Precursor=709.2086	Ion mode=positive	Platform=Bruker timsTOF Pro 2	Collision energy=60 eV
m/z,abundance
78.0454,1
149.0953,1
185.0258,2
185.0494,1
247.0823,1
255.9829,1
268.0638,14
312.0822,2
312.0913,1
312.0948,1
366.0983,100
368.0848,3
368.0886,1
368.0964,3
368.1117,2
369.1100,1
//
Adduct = [2M+Na]+
Formula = C15H21NO6S
Fragments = 366.0983 C15H21NNaO6S+; 268.0638 C12H14NO4S+
Smiles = O(C)Cc1ccc(OC)c(S(=O)(=O)N(C)C2CC(C(=O)O)C2)c1
